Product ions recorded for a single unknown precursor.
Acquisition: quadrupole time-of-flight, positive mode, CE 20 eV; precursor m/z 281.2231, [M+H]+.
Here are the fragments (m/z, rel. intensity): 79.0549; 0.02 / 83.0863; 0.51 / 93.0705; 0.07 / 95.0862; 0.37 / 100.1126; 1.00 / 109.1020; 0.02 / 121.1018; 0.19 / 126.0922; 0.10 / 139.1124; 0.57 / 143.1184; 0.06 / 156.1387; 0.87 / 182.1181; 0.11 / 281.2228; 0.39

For [M+H]+ the neutral molecule weighs 281.2231 - 1.0073 = 280.2158.
Searched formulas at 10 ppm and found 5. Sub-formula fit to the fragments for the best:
C9H28N8S +0.2 ppm, 64%
C16H28N2O2 +2.7 ppm, 100%
C11H29ClN6 +5.7 ppm, 29%
C9H25FN8O +8.2 ppm, 66%
The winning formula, C16H28N2O2, shows a +2.7 ppm deviation and RDBE 4.
With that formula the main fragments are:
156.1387 C9H18NO+, loss of C7H11NO
139.1124 C9H15O+, loss of C7H14N2O
100.1126 C6H14N+, loss of C10H15NO2
95.0862 C7H11+, loss of C9H18N2O2
83.0863 C6H11+, loss of C10H18N2O2
Pieces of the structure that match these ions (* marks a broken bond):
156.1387 *NC1CCCC12CCOCC2
139.1124 *C1CCCC12CCOCC2
100.1126 *NCCC=C(C)C
83.0863 *CCC=C(C)C
Structure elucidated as CC(C)=CCCNC(=O)NC1CCCC12CCOCC2; its formula is C16H28N2O2.
